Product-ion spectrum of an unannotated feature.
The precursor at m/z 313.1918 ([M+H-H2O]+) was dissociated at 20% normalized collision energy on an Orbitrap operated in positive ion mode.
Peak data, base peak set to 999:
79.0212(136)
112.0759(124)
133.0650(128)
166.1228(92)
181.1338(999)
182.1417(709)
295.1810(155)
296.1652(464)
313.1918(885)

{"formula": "C19H26N2O3", "smiles": "CC1(C)C2OCCCC2C1(N)C(=O)NC1c2ccccc2CC1O"}
